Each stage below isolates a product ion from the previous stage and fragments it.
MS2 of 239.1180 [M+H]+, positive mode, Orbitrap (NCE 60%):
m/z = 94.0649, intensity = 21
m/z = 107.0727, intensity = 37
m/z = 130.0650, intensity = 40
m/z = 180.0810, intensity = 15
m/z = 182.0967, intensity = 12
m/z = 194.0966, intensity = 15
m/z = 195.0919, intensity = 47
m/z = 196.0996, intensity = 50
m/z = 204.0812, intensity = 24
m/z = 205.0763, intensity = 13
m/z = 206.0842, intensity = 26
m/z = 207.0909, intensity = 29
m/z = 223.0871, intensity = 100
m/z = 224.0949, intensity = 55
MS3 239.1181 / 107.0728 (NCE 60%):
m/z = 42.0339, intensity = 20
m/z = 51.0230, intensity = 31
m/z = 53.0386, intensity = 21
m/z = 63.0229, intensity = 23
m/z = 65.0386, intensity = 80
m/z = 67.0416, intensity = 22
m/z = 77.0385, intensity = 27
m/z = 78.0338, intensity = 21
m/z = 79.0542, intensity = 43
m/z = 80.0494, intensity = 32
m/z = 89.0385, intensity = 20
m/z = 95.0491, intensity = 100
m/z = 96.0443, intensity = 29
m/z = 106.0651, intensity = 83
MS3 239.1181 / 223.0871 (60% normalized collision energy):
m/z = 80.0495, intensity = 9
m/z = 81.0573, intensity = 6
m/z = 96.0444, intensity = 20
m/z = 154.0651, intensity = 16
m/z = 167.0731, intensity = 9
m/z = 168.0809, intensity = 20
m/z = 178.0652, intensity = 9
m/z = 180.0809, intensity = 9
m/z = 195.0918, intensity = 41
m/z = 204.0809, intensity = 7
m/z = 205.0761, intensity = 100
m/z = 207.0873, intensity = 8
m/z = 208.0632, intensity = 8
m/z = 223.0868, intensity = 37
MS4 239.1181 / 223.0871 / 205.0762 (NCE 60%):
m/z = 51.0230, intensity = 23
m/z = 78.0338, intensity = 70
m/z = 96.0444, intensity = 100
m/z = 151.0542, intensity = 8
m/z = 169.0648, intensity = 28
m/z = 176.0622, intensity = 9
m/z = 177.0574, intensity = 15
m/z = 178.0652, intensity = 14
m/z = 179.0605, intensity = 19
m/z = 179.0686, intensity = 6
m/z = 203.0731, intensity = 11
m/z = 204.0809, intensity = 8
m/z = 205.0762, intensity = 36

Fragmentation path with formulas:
C15H15N2O+, minus C8H6NO gives C7H9N+
C15H15N2O+, minus CH4 gives C14H11N2O+, minus H2O gives C14H9N2+
FORMULA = C15H14N2O
NAME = Semaxanib
SMILES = c1c(C)[nH]c(C=C2C(=O)Nc3ccccc32)c1C
